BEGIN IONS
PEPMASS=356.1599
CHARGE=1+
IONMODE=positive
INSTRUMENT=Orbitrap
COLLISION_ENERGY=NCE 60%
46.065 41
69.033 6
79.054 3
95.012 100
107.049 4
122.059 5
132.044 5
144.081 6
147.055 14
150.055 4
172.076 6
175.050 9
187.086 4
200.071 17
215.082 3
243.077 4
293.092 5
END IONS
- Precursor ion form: [M+NH4]+
- Possible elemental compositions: C16H22ClF3O2 (+0.1 ppm), C11H22N4O6S (+0.2 ppm), C19H18N2O4 (-1.7 ppm), C14H18F4N2O3 (+2.1 ppm), C19H24ClFS (-3.1 ppm); 34 CHNOPSFCl formulas within 5 ppm
- What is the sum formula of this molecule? C19H18N2O4
- Anyone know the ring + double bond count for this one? 12
- Can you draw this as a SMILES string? CN1C(=O)c2ccccc2Oc2ccc(C(=O)N3CCOCC3)cc21
